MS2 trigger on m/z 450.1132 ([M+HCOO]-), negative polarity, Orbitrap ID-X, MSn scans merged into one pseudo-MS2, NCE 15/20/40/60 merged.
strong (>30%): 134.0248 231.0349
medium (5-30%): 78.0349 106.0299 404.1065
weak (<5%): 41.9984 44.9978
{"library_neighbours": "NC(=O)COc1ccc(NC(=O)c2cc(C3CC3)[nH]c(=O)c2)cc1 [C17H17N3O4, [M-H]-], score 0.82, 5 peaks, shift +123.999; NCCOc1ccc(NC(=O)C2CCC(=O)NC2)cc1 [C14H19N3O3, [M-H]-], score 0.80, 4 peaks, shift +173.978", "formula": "C22H19N3O3S", "fragments": "404.1065 C22H18N3O3S-, 134.0248 C7H4NO2-, 106.0299 C6H4NO-, 78.0349 C5H4N-, 41.9984 CNO-", "diagnostic_ions": "41.9984 = cyanate", "name": "N-(4-{[5-(2-METHYLPHENYL)-1,3,4-OXADIAZOL-2-YL]METHOXY}PHENYL)-2-(THIOPHEN-2-YL)ACETAMIDE", "smiles": "Cc1ccccc1-c1nnc(COc2ccc(NC(=O)Cc3cccs3)cc2)o1"}
